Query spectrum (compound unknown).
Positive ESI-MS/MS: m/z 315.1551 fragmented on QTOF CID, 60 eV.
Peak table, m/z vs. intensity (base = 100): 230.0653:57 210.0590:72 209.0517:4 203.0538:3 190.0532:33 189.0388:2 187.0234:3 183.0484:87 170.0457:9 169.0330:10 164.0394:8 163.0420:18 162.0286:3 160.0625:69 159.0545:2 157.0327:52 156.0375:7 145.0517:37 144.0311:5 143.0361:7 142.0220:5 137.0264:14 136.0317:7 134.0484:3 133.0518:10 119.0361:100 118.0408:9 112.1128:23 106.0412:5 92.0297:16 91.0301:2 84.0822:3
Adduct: [M+H]+
Neutral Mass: 314.1467
Precursor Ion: C13H18F3N6+
Fragments: 230.0653 C8H7F3N5+; 210.0590 C8H6F2N5+; 183.0484 C7H5F2N4+; 160.0625 C7H6N5+; 119.0361 C5H3N4+
Neutral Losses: C5H11N (piperidine) to 230.0653
Formula: C13H17F3N6
Rdbe: 7
Groups: tertiary amine, aniline nitrogen, piperidine, imidazole, pyrimidine, trifluoromethyl
Smiles: C1CCCCN1CCNc1nc(C(F)(F)F)nc2[nH]cnc12
